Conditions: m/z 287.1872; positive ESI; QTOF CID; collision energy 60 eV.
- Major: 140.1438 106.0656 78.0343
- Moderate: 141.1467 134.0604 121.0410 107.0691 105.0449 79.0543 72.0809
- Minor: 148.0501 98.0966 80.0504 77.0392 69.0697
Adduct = [M+H]+
Neutral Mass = 286.1794
Precursor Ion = C16H23N4O+
Fragments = 140.1438 C9H18N+; 121.0410 C6H5N2O+; 79.0543 C6H7+; 78.0343 C5H4N+; 72.0809 C4H10N+
Formula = C16H22N4O
Rdbe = 8
Groups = tertiary amine; pyridine; piperidine
Smiles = CCC1CCCN(C(C)c2nc(-c3ccncc3)no2)C1
